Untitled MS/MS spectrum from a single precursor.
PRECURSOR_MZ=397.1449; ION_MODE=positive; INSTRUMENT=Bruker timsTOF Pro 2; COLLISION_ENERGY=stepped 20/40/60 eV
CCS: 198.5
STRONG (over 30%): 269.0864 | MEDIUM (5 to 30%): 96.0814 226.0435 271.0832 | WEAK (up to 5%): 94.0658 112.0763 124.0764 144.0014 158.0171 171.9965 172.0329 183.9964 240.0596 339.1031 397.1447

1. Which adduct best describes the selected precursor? [M+H]+
2. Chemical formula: C18H22ClFN4O3
3. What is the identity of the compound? N-(3-chloro-4-fluorophenyl)-1-{[3-(1-methoxyethyl)-1,2,4-oxadiazol-5-yl]methyl}piperidine-4-carboxamide
4. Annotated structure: COC(C)c1noc(CN2CCC(C(=O)Nc3ccc(F)c(Cl)c3)CC2)n1
